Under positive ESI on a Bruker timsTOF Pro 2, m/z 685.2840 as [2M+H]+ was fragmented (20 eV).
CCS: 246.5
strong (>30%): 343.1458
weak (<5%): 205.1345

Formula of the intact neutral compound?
C19H19FN2O3
Q: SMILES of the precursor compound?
O=C(NCC1CC(=O)N(Cc2ccccc2)C1)c1ccc(F)cc1O
